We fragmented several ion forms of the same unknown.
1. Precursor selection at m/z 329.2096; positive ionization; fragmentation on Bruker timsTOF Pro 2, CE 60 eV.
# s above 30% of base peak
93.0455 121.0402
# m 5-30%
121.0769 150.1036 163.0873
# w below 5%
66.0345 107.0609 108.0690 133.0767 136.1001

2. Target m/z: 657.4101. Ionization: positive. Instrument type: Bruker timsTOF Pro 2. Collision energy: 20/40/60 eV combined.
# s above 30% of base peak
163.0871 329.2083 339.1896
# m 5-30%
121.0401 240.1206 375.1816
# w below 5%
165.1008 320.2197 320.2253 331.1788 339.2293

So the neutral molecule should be 328.2023 from 329.2096 as [M+H]+; 328.2014 from 657.4101 as [2M+H]+.
Formula: C17H24N6O
Fragments: from the [M+H]+ precursor, 163.0873 C9H11N2O+, 150.1036 C8H12N3+, 121.0769 C7H9N2+, 121.0402 C6H5N2O+, 93.0455 C5H5N2+
Smiles: C(=O)(c1ccc(NC(C)C)nc1)N1CCC(Cn2ccnn2)CC1
